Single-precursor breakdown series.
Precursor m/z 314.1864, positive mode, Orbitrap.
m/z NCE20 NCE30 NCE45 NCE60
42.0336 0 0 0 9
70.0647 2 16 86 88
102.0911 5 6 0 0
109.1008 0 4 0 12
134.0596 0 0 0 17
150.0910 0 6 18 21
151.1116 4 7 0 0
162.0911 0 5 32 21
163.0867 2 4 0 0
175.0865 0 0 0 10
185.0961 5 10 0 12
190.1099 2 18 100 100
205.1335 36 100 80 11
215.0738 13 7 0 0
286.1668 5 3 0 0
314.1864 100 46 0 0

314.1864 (C18H24N3O2+) rules the low-energy spectrum, and 190.1099 (C11H14N2O+) rules the high-energy one.
adduct: [M+H]+
fragments: 205.1335 C12H17N2O+, 190.1099 C11H14N2O+, 162.0911 C10H12NO+, 150.0910 C9H12NO+, 134.0596 C8H8NO+, 70.0647 C4H8N+
formula: C18H23N3O2
smiles: COc1ccccc1N1CCN(Cc2cc(C3CC3)on2)CC1
